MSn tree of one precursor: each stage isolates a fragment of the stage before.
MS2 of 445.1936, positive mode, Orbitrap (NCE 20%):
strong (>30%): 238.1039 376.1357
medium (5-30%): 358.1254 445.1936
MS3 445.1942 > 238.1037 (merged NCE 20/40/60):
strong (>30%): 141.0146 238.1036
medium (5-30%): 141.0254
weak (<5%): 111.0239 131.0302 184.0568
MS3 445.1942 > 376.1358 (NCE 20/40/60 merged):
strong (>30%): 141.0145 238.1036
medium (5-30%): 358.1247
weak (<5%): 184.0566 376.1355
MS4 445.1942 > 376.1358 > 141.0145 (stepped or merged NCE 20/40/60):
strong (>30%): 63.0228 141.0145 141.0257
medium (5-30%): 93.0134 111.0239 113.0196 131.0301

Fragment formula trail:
C24H27F2N2O4+ -(C11H13NO3)-> C13H14F2NO+
adduct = [M+H]+
formula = C24H26F2N2O4
smiles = O=C(c1ccc(OCC2CCCN(C(=O)c3ccc(F)c(F)c3)C2)cc1)N1CCOCC1
